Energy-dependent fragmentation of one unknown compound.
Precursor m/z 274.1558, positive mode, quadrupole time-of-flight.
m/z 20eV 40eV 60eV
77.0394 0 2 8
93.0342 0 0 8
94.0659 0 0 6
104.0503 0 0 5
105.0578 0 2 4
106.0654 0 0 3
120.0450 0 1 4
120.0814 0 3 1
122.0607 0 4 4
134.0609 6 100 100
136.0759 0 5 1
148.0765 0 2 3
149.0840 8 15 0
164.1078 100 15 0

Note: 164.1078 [C10H14NO+] is the top peak at low CE, replaced by 134.0609 [C8H8NO+] once the energy is high.
Question: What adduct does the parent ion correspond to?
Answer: [M+H]+
Question: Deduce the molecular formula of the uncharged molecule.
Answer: C15H19N3O2
Question: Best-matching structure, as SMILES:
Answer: CCOc1ccccc1N(C)Cc1noc(C2CC2)n1
